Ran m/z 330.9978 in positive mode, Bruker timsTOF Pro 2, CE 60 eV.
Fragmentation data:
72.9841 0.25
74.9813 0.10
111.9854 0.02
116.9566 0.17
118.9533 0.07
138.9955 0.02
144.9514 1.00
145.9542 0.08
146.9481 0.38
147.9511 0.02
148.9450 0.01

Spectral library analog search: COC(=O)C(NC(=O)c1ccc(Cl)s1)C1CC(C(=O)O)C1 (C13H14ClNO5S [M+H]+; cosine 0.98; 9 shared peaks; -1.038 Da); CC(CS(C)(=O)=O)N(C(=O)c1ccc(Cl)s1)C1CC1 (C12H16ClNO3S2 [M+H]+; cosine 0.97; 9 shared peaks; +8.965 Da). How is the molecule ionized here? [M+H]+. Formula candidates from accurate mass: C7H14ClF2O6PS (0.0 ppm), C12H11ClN2O3S2 (+1.7 ppm), C10H13ClFO5PS (+3.4 ppm), C8H10ClF2N4O2PS (-4.1 ppm), C7H3ClF4N6O3 (+4.2 ppm); 114 CHNOPSFCl formulas within 10 ppm. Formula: C12H11ClN2O3S2. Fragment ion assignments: 144.9514 C5H2ClOS+, 116.9566 C4H2ClS+. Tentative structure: CCOC(=O)c1csc(CNC(=O)c2ccc(Cl)s2)n1. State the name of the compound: ethyl 2-{[(5-chlorothiophen-2-yl)formamido]methyl}-1,3-thiazole-4-carboxylate.
